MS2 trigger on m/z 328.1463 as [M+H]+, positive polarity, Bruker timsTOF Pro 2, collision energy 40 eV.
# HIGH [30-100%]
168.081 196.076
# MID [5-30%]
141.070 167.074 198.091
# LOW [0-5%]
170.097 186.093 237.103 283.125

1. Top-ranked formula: C18H18FN3O2
2. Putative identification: (2S,4R)-4-fluoro-1-[5-(3-methylphenyl)pyridine-3-carbonyl]pyrrolidine-2-carboxamide
3. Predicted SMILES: c1ncc(C(=O)N2CC(F)CC2C(N)=O)cc1-c1cccc(C)c1
